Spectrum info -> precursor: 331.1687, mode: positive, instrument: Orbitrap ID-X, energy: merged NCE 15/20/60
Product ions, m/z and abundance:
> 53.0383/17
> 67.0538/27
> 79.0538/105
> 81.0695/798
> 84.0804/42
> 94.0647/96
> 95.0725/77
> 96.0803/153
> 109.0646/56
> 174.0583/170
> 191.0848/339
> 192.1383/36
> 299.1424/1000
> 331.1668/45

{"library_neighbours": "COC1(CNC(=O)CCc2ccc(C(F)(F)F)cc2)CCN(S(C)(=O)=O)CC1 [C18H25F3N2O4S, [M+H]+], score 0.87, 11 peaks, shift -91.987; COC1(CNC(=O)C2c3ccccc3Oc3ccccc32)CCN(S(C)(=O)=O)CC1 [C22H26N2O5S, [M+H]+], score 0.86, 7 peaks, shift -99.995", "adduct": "[M+H]+", "neutral_mass": "330.1613", "formula": "C15H26N2O4S", "precursor_ion": "C15H27N2O4S+", "fragments": "299.1424 C14H23N2O3S+; 191.0848 C7H15N2O2S+; 174.0583 C7H12NO2S+; 96.0803 C6H10N+; 81.0695 C6H9+", "neutral_losses": "CH4O (methanol) to 299.1424", "smiles": "C1CC(CNC(=O)C2CC=CCC2)(OC)CCN1S(C)(=O)=O"}
